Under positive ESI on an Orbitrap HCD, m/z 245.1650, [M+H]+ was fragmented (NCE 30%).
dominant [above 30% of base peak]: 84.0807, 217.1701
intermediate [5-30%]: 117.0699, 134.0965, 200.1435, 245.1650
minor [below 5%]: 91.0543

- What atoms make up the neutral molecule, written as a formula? C15H20N2O
- Write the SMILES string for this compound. O=C1NC(Cc2ccccc2)CN2CCCCC12
- What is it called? Verruculotoxin
- What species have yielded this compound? Talaromyces verruculosus
